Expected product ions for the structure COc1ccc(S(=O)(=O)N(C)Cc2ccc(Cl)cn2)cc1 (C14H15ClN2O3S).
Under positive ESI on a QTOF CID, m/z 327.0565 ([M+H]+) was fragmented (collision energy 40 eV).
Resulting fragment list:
[77.0387,579] [C6H5+]; [79.0542,68] [C6H7+]; [90.0339,133] [C6H4N+]; [92.0259,237]; [98.9998,72]; [107.0495,778] [C7H7O+]; [123.0446,405]; [126.0111,999] [C6H5ClN+]; [135.0559,114]; [155.0376,128] [C7H8ClN2+]; [171.0119,194] [C7H7O3S+]
